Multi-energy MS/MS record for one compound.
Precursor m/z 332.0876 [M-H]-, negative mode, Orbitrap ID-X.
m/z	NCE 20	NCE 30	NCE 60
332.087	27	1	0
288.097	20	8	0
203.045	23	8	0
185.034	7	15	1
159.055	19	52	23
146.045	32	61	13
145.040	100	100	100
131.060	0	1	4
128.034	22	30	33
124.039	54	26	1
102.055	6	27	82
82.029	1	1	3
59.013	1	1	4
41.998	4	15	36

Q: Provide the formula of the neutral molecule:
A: C15H15N3O6
Q: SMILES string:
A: O=C(O)CCC(NC(=O)Cn1cnc2ccccc2c1=O)C(=O)O
